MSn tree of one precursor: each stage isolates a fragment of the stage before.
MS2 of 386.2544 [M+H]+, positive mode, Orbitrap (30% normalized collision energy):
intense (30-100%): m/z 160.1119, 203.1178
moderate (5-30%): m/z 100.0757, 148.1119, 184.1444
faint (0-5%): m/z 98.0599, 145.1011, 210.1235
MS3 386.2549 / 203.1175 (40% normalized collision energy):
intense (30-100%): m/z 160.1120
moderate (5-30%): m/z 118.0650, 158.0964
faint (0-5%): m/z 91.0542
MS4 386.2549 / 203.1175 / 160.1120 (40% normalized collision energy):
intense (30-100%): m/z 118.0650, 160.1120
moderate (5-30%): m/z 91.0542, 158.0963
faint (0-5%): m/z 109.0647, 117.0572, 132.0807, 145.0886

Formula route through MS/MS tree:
C21H32N5O2+, minus C9H17N3O gives C12H15N2O+, minus CHNO gives C11H14N+
formula	C21H31N5O2
smiles	O=C(NCc1ccccc1N1CCCC1)N1CCN(C(=O)N2CCCC2)CC1
